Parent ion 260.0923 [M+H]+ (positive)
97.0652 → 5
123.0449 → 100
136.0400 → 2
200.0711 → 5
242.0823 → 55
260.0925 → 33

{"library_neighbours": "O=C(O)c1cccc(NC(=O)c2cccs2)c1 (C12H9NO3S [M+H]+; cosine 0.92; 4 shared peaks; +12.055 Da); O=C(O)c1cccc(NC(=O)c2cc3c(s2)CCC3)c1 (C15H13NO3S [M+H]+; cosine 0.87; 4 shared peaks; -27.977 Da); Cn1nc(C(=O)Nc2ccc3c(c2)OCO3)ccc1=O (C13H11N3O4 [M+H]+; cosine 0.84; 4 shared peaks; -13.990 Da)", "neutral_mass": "259.0845", "candidate_formulas": "C7H13N7O2S (-0.5 ppm), C14H13NO4 (+2.2 ppm), C6H18ClN5O2S (-7.5 ppm), C7H10FN7O3 (+8.1 ppm); 22 CHNOPSFCl formulas within 10 ppm", "formula": "C14H13NO4", "precursor_ion": "C14H14NO4+", "neutral_losses": "H2O (water) to 242.0823", "groups": "carboxylic acid; amide; benzene ring; furan", "smiles": "Cc1cc(C)c(C(=O)Nc2cccc(C(=O)O)c2)o1", "name": "3-(3,5-dimethylfuran-2-amido)benzoic acid", "instrument": "Bruker timsTOF Pro 2", "collision_energy": "20/40/60 eV combined", "ccs": "161.9"}
